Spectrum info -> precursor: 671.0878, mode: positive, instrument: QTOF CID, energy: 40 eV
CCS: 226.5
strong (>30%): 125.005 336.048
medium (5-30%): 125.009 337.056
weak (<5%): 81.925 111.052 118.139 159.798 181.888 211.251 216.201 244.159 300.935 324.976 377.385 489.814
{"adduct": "[2M+H]+", "formula": "C14H13N3O3S2", "precursor_ion": "C28H27N6O6S4+", "groups": "aniline nitrogen; sulfonamide; benzene ring; thiophene", "smiles": "Cc1cscc1-c1nc(-c2cccc(NS(C)(=O)=O)c2)no1", "name": "N-{3-[5-(4-methylthiophen-3-yl)-1,2,4-oxadiazol-3-yl]phenyl}methanesulfonamide"}
